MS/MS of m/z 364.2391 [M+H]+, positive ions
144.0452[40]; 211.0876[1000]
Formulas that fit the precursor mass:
C15H31ClFN7 (+1.3 ppm), C23H29N3O (+2.1 ppm), C21H34NO2P (-2.5 ppm), C13H30FN9S (-2.9 ppm), C19H35ClFNO2 (-6.1 ppm); 19 CHNOPSFCl formulas within 10 ppm
What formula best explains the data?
C23H29N3O
Main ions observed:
211.0876 C13H11N2O+; 144.0452 C9H6NO+
Report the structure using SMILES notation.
N#CCCCn1cc(C(=O)N(CC2CCCCC2)C2CC2)c2ccccc21
Instrument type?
Bruker timsTOF Pro 2
Collision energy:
40 eV
CCS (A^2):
191.5
